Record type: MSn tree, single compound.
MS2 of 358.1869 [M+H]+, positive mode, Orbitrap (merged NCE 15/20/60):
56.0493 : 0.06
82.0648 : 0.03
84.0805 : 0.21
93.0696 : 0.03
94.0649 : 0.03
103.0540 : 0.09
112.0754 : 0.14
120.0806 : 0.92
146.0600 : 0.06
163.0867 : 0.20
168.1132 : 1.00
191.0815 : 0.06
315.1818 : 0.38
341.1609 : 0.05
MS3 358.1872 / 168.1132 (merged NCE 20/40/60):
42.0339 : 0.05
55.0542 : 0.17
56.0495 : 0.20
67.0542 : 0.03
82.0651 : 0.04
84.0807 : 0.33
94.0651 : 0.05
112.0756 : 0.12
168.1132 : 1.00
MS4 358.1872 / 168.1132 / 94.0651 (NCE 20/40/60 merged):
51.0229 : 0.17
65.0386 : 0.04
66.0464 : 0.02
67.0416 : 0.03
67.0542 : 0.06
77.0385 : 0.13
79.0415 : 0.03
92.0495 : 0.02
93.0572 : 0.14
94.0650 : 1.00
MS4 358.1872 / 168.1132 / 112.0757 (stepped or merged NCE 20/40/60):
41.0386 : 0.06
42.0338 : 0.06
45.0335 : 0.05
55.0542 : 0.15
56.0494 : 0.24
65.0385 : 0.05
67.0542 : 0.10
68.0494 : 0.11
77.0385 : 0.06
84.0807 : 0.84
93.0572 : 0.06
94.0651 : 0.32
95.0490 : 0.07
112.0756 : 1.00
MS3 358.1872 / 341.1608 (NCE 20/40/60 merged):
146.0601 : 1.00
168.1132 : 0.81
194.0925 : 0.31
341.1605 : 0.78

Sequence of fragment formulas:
C18H24N5O3+, minus C10H10N2O2 gives C8H14N3O+, minus C2H6N2O gives C6H8N+
C18H24N5O3+, minus C10H10N2O2 gives C8H14N3O+, minus C2H4N2 gives C6H10NO+
C18H24N5O3+, minus H3N gives C18H21N4O3+
Q: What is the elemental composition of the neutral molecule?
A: C18H23N5O3
Q: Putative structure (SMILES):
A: n1oc(C2CCN(C(=O)C(Cc3ccccc3)NC(N)=O)CC2)nc1C
